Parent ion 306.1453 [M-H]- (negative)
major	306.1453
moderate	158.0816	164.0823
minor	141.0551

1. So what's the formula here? C15H21N3O4
2. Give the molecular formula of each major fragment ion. 164.0823 C8H10N3O-; 158.0816 C7H12NO3-; 141.0551 C7H9O3-
3. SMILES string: O=C(O)CC1(NC(=O)C2CCc3cncn3C2)CCCOC1
4. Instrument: Orbitrap ID-X
5. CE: NCE 20%
